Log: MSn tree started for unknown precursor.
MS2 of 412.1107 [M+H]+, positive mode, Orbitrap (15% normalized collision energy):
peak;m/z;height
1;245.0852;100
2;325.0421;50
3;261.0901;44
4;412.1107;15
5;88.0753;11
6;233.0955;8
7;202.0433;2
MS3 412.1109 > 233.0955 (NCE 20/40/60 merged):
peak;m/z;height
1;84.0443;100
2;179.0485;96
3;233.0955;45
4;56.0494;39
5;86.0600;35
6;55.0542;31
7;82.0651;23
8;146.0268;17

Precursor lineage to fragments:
C16H22N5O4S2+ -(C7H5N3OS)-> C9H17N2O3S+
Formula	C16H21N5O4S2
Smiles	O=S(=O)(N1CCOCC1)N1CCC(C(=O)Nc2cccc3nsnc23)CC1
Name	N-(2,1,3-BENZOTHIADIAZOL-4-YL)-1-(MORPHOLINE-4-SULFONYL)PIPERIDINE-4-CARBOXAMIDE
